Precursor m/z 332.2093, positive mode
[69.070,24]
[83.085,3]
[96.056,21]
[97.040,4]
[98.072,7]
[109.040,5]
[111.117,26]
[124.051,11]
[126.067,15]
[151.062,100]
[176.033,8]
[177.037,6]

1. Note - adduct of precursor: [M+H]+
2. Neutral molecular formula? C17H25N5O2
3. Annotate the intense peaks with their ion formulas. 151.062 C6H7N4O+; 111.117 C8H15+; 83.085 C6H11+; 69.070 C5H9+
4. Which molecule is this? N,3,5-trimethyl-N-({7-methyl-8-oxo-7H,8H-[1,2,4]triazolo[4,3-a]pyrazin-3-yl}methyl)cyclohexane-1-carboxamide
5. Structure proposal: CC1CC(C)CC(C(=O)N(C)Cc2nnc3c(=O)n(C)ccn23)C1
6. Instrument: Bruker timsTOF Pro 2
7. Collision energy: 60 eV
8. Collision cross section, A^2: 186.9
